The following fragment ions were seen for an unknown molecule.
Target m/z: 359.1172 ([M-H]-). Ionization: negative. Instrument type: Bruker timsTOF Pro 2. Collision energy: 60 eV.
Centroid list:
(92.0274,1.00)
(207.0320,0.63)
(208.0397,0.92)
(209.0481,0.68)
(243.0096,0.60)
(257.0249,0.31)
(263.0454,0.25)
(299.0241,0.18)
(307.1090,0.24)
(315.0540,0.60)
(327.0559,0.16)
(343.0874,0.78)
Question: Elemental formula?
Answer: C19H21ClN2O3
Question: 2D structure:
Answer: N(CC)(CC)C(=O)c1ccc(NC(=O)c2ccc(OC)cc2)cc1Cl
